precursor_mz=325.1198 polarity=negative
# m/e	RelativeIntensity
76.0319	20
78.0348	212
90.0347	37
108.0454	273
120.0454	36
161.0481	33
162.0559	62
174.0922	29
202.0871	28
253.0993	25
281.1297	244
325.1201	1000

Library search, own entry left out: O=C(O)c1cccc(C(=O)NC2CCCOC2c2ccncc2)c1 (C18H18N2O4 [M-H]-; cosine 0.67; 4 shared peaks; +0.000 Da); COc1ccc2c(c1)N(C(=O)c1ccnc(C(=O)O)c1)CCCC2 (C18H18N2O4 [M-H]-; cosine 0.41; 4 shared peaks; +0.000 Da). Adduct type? [M-H]-. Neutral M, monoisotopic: 326.1267. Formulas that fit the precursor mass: C10H20ClFN6O3 (+0.4 ppm), C18H18N2O4 (+1.3 ppm), C11H15F5N6 (-2.3 ppm), C10H20ClF5N4 (-7.9 ppm); 54 CHNOPSFCl formulas within 10 ppm. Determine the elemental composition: C18H18N2O4. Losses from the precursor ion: CO2 (carbon dioxide) to 281.1297. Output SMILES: O=C(O)c1ccc(C(=O)N2CCC(OCc3ccncc3)C2)cc1. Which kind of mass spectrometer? Bruker timsTOF Pro 2. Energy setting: stepped 20/40/60 eV. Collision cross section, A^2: 190.7.
